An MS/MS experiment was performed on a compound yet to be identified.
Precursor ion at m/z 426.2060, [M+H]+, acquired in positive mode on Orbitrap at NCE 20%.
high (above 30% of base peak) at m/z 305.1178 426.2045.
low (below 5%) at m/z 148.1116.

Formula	C21H27N7OS
Name	N-{2-[ETHYL(PHENYL)AMINO]ETHYL}-1-METHYL-4-(THIOMORPHOLIN-4-YL)-1H-PYRAZOLO[3,4-D]PYRIMIDINE-6-CARBOXAMIDE
Smiles	CCN(CCNC(=O)c1nc(N2CCSCC2)c2cnn(C)c2n1)c1ccccc1
